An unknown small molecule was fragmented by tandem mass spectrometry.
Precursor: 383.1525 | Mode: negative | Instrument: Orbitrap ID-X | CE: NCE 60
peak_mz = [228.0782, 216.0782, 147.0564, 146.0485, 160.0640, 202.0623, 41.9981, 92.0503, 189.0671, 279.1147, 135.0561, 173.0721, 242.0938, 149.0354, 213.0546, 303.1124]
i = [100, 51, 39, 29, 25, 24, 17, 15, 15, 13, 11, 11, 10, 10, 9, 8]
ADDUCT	[M-H]-
FORMULA	C20H21FN4O3
NAME	6-[4-(4-fluoro-2-methoxyphenyl)piperazine-1-carbonyl]-1-methyl-2,3-dihydro-1H-1,3-benzodiazol-2-one
SMILES	COc1cc(F)ccc1N1CCN(C(=O)c2ccc3[nH]c(=O)n(C)c3c2)CC1
